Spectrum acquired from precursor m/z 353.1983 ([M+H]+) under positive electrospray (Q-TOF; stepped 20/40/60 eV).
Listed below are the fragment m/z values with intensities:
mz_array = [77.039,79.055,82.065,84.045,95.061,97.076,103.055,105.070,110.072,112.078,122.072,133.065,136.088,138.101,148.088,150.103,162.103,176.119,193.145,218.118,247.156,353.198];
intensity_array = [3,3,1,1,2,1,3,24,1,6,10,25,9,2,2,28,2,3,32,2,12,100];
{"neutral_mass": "352.1899", "fragments": "193.145 C10H17N4+; 150.103 C8H12N3+; 133.065 C9H9O+", "diagnostic_ions": "77.039 = phenyl", "formula": "C20H24N4O2", "smiles": "Cc1ccc(N2CCCN(C(=O)C3CCc4ccccc4O3)CC2)nn1"}
